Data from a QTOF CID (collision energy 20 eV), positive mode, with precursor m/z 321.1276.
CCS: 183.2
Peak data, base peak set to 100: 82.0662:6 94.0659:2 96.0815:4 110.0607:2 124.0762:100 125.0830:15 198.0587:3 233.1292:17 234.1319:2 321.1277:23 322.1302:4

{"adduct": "[M+H]+", "neutral_mass": "320.1195", "precursor_ion": "C16H21N2O3S+", "fragments": "233.1292 C13H17N2O2+; 124.0762 C7H10NO+; 82.0662 C5H8N+", "formula": "C16H20N2O3S", "rdbe": "8", "groups": "amide; thioether; benzene ring", "smiles": "CSCC(=O)Nc1ccc(OCc2ncc(C(C)C)o2)cc1"}
